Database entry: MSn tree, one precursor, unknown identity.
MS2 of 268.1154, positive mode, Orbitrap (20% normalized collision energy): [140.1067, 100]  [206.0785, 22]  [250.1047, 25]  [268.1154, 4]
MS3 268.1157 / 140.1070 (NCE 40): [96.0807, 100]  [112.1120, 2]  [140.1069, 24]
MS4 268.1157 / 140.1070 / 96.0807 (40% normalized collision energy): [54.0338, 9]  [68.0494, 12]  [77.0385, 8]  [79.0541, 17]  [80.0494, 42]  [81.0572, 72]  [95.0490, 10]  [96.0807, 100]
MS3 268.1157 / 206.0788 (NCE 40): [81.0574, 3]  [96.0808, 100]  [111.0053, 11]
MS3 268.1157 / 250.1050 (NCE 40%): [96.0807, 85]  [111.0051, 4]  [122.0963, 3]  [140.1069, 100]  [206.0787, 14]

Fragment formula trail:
C11H17F3NO3+, minus C3H3F3O2 gives C8H14NO+, minus C2H4O gives C6H10N+
C11H17F3NO3+, minus C2H6O2 gives C9H11F3NO+
C11H17F3NO3+, minus H2O gives C11H15F3NO2+
{"adduct": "[M+H]+", "formula": "C11H16F3NO3", "smiles": "O=C(O)CCC1CCCN(C(=O)CC(F)(F)F)C1"}
